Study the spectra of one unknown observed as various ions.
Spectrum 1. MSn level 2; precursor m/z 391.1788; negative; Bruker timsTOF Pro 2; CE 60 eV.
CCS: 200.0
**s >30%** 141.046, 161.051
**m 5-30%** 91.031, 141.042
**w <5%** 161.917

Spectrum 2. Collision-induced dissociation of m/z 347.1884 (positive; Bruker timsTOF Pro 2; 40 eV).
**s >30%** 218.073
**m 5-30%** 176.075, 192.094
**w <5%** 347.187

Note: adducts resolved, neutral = 346.1806 from 391.1788 as [M+HCOO]-; 346.1811 from 347.1884 as [M+H]+.
Formula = C18H23FN4O2
Fragments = from the [M+HCOO]- precursor, 161.051 C9H6FN2-, 141.046 C9H5N2-
Smiles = COC1CCCCC1NC(=O)NCc1ccc(-n2ccnc2)c(F)c1
Name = 1-{[3-fluoro-4-(1H-imidazol-1-yl)phenyl]methyl}-3-(2-methoxycyclohexyl)urea
